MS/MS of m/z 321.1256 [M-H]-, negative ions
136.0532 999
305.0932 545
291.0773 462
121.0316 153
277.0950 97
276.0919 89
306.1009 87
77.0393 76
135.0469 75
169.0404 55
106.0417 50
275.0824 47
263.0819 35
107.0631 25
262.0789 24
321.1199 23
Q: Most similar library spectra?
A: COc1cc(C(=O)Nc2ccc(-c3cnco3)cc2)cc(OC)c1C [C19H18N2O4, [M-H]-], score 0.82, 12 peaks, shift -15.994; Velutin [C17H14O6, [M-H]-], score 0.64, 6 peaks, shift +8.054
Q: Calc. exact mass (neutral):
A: 322.1317
Q: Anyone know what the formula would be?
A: C19H18N2O3
Q: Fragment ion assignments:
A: 306.1009 C18H14N2O3-, 305.0932 C18H13N2O3-, 291.0773 C17H11N2O3-, 276.0919 C17H12N2O2-, 136.0532 C8H8O2-
Q: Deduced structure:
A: COc1cc(C(=O)Nc2cncc3ccccc23)cc(OC)c1C
Q: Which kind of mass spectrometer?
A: Bruker timsTOF Pro 2
Q: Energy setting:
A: 40 eV
Q: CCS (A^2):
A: 183.2
